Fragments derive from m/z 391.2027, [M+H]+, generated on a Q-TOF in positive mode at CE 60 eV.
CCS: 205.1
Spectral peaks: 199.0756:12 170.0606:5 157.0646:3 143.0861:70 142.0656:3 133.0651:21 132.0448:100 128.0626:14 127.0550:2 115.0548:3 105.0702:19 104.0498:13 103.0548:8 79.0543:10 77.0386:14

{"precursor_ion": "C24H27N2O3+", "fragments": "199.0756 C13H11O2+, 143.0861 C11H11+, 133.0651 C9H9O+, 132.0448 C8H6NO+, 128.0626 C10H8+, 105.0702 C8H9+, 104.0498 C7H6N+, 77.0386 C6H5+", "diagnostic_ions": "77.0386 = phenyl", "formula": "C24H26N2O3", "groups": "amide; benzene ring; furan", "smiles": "c1ccc(CN(CC)C(C)=O)c(NC(=O)c2ccc(-c3ccc(CC)cc3)o2)c1"}
